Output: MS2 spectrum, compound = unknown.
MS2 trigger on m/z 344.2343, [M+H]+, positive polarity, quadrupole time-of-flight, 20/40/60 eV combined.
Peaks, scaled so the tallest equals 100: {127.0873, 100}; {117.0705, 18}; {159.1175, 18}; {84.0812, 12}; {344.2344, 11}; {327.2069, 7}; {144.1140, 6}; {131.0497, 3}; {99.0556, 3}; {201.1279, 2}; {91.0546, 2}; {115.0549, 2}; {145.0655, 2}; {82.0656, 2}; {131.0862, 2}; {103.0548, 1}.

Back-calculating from [M+H]+, 344.2343 - 1.0073 yields a neutral mass of 343.2270 Da.
Neutral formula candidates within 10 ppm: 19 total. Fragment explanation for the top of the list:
C17H30FN3O3 -0.3 ppm, 69%
C20H29N3O2 +3.0 ppm, 100%
C13H26FN9O +7.5 ppm, 96%
Scoring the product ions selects C20H29N3O2 (mass error +3.0 ppm, RDBE 8).
Observed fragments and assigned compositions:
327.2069 C20H27N2O2+, loss of ammonia (H3N)
159.1175 C12H15+, loss of C8H15N3O2
144.1140 C6H14N3O+, loss of C14H16O
131.0497 C9H7O+, loss of C11H23N3O
127.0873 C6H11N2O+, loss of C14H19NO
117.0705 C9H9+, loss of C11H21N3O2
84.0812 C5H10N+, loss of C15H20N2O2; tetrahydropyridinium (piperidine type)
These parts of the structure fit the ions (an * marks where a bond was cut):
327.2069 *C(=O)N1CCC(NC(=O)CC2CCC(C)(C)c3ccccc32)CC1
159.1175 *C1CCC(C)(C)c2ccccc21
144.1140 *NC1CCN(C(N)=O)CC1
127.0873 *C1CCN(C(N)=O)CC1
Result: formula C20H29N3O2, SMILES CC1(C)CCC(CC(=O)NC2CCN(C(N)=O)CC2)c2ccccc21
